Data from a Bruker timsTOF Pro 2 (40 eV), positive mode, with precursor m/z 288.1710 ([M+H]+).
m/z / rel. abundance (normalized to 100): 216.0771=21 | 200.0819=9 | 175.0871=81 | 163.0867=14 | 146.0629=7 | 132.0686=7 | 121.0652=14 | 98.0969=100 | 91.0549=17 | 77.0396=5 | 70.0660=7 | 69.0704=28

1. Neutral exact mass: 287.1634
2. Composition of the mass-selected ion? C16H22N3O2+
3. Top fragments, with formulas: 175.0871 C10H11N2O+, 98.0969 C6H12N+, 69.0704 C5H9+
4. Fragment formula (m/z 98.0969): C6H12N+
5. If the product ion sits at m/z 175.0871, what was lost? C6H11NO
6. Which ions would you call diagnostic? 77.0396 = phenyl
7. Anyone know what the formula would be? C16H21N3O2
8. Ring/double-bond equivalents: 8
9. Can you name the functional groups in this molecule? methoxy, tertiary amine, benzene ring
10. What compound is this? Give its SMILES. CCC1CCN1Cc1nc(-c2ccc(C)c(OC)c2)no1
